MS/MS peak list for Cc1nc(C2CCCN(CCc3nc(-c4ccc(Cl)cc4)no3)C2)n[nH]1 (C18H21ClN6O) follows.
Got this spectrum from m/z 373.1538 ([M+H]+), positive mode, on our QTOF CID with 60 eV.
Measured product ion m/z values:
strong (>30%): 110.0721 136.0875 179.1300
medium (5-30%): 95.0612 96.0815 134.0719 150.1034 151.0989
